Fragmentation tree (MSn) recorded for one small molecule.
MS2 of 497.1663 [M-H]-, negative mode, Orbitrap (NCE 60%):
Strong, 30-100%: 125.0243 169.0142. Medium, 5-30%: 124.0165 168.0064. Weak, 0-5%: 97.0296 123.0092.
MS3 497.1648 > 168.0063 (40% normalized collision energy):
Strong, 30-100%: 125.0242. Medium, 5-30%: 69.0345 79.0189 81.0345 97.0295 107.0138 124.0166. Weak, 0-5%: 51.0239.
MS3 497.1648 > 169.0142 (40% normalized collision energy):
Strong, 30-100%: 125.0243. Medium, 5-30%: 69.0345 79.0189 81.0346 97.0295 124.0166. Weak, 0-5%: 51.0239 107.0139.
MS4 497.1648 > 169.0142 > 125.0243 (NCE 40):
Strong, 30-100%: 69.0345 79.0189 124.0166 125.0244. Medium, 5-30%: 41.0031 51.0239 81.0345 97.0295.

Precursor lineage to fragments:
C23H29O12- -(C16H25O7)-> C7H4O5-
C23H29O12- -(C16H24O7)-> C7H5O5- -(CO2)-> C6H5O3-
FORMULA	C23H30O12
CLASS	Hydrolyzable tannins
NP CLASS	Shikimates and Phenylpropanoids / Phenolic acids (C6-C1) / Gallotannins
SMILES	CC(C)(O)C1CC=C(C(=O)OCC2OC(Oc3cc(C(=O)O)cc(O)c3O)C(O)C(O)C2O)CC1
NAME	cypellocarpin A
